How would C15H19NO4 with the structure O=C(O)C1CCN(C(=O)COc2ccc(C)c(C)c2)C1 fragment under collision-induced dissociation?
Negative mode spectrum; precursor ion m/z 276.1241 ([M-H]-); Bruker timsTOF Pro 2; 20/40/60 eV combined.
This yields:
mass = [121.066,276.124,178.088,120.082,174.129,114.056,119.050,232.134];
rel_int = [1.00,0.88,0.63,0.37,0.20,0.18,0.10,0.02];
label = ["C8H9O-","C15H18NO4-","C10H12NO2-","C8H10N-","C12H16N-","C5H8NO2-","C8H7O-","C14H18NO2-"]
